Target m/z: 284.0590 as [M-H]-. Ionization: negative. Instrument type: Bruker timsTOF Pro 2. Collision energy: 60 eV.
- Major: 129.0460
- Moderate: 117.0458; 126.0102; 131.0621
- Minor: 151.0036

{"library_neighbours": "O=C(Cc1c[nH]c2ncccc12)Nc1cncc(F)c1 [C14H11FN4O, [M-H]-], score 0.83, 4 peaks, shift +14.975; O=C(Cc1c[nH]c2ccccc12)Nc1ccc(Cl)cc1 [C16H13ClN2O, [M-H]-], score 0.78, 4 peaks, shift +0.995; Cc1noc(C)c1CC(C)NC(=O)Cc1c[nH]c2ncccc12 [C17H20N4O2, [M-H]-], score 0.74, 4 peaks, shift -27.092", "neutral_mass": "285.0669", "formula": "C15H12ClN3O", "fragments": "131.0621 C8H7N2-, 129.0460 C8H5N2-, 126.0102 C6H5ClN-, 117.0458 C7H5N2-", "groups": "amide, benzene ring, pyridine, aryl chloride", "smiles": "O=C(Cc1c[nH]c2ncccc12)Nc1cccc(Cl)c1", "name": "N-(3-chlorophenyl)-2-{1H-pyrrolo[2,3-b]pyridin-3-yl}acetamide"}
